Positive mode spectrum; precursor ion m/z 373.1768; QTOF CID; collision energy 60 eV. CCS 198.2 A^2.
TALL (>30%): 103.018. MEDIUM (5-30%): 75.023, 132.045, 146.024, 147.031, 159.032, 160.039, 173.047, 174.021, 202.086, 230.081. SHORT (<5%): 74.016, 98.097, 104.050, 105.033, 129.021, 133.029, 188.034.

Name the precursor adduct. [M+H]+. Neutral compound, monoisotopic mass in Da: 372.1685. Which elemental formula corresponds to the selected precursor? C20H25N2O5+. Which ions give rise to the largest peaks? 230.081 C13H12NO3+; 160.039 C9H6NO2+; 159.032 C9H5NO2+; 103.018 C7H3O+; 75.023 C6H3+. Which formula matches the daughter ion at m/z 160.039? C9H6NO2+. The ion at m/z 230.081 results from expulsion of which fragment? C7H13NO2. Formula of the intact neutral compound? C20H24N2O5. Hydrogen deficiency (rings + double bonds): 10. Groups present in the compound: carboxylic acid; amide; imide; benzene ring; piperidine. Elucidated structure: CCCCN1C(=O)c2ccc(C(=O)N3CC(C(=O)O)CCC3C)cc2C1=O. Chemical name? 1-(2-butyl-1,3-dioxo-2,3-dihydro-1H-isoindole-5-carbonyl)-6-methylpiperidine-3-carboxylic acid.
